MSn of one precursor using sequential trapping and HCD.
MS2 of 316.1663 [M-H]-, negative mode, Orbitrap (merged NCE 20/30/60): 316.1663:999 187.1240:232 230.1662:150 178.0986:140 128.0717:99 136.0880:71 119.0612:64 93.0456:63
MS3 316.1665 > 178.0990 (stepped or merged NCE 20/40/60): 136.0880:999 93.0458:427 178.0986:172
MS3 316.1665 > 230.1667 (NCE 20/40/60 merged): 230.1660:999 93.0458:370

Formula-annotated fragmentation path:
C17H22N3O3- -(C8H10O2)-> C9H12N3O-
C17H22N3O3- -(C3H2O3)-> C14H20N3-
- What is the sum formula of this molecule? C17H23N3O3
- Which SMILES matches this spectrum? CC(=O)N1CCN(c2cccc(C(=O)O)n2)CC12CCCCC2
